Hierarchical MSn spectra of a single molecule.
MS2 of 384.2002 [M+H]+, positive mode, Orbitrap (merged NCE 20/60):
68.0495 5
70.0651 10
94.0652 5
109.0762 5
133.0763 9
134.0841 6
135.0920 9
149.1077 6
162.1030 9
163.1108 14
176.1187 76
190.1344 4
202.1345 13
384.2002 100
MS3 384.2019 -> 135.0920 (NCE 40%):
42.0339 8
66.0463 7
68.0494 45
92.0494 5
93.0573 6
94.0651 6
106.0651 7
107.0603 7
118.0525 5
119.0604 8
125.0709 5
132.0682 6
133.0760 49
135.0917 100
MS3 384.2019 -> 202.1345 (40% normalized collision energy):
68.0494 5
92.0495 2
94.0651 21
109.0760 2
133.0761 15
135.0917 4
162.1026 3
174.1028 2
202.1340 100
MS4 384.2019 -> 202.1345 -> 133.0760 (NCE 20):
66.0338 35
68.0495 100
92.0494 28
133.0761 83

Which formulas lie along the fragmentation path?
C18H25F3N5O+ -(C10H14F3N3O)-> C8H11N2+
FORMULA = C18H24F3N5O
SMILES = Cc1cc(N2CCN(C3CCN(CC(F)(F)F)C3=O)CC2)nc(C2CC2)n1
